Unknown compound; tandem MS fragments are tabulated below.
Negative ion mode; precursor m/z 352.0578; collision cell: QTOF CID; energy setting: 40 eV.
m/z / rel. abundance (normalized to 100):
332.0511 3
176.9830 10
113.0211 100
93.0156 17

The [M-H]- assignment implies a neutral mass of 352.0578 + 1.0073 = 353.0651 Da.
123 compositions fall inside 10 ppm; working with C15H13F2N3O3S (+1.4 ppm; RDBE 10).
Reading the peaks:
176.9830 C6H3F2O2S-, loss of C9H9N3O
113.0211 C6H3F2-, loss of C9H9N3O3S
Fragment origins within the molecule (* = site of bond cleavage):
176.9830 *S(=O)(=O)c1cc(F)ccc1F
113.0211 *c1cc(F)ccc1F
Answer: C15H13F2N3O3S, Cc1ccc(-c2n[nH]c(NS(=O)(=O)c3cc(F)ccc3F)c2C)o1
